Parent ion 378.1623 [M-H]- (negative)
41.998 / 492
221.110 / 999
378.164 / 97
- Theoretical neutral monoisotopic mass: 379.1696
- State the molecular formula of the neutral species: C22H22FN3O2
- Structure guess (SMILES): O=C(NCc1c[nH]c(=O)c2ccccc12)N1CCCCC1c1ccc(F)cc1
- Instrument: Orbitrap ID-X
- Which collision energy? 20% (normalized)
